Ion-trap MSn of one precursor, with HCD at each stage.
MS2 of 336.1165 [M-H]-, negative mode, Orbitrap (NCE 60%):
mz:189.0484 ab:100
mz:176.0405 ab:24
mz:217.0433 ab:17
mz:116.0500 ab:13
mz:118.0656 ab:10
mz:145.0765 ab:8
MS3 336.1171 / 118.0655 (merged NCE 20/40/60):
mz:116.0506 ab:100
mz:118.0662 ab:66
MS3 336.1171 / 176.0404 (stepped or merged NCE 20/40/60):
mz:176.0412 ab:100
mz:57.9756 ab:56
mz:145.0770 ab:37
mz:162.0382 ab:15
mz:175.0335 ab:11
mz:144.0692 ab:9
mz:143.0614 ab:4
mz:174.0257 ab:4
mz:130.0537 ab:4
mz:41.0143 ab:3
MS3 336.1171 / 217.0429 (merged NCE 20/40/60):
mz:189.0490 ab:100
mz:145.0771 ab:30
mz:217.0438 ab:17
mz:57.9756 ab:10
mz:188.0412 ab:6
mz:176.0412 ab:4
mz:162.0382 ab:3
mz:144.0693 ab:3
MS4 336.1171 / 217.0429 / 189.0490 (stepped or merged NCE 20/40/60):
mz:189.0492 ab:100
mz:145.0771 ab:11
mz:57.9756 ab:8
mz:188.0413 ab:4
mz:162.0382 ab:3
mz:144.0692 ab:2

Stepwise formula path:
C19H18N3OS-, minus C11H10N2OS gives C8H8N-
C19H18N3OS-, minus C10H10NO gives C9H8N2S-
C19H18N3OS-, minus C8H9N gives C11H9N2OS-, minus CO gives C10H9N2S-
Anyone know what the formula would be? C19H19N3OS
SMILES: Cc1cc2nc(SCC(=O)N3CCc4ccccc43)[nH]c2cc1C
Substance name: 2-(2,3-dihydro-1H-indol-1-yl)-2-oxoethyl 5,6-dimethyl-1H-benzimidazol-2-yl sulfide
